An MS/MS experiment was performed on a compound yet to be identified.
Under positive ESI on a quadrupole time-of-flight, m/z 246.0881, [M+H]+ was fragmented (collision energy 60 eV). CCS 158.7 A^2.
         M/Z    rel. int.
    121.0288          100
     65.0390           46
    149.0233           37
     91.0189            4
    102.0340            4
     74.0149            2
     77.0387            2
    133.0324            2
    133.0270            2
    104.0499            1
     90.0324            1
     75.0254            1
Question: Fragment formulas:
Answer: 149.0233 C8H5O3+, 121.0288 C7H5O2+, 102.0340 C7H4N+, 91.0189 C6H3O+, 65.0390 C5H5+
Question: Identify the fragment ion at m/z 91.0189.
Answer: C6H3O+
Question: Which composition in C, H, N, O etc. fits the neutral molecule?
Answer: C12H11N3O3
Question: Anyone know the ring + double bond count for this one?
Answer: 9
Question: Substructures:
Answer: amide, benzene ring, pyrazole
Question: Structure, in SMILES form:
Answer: C1Oc2ccc(C(=O)Nc3cnn(C)c3)cc2O1
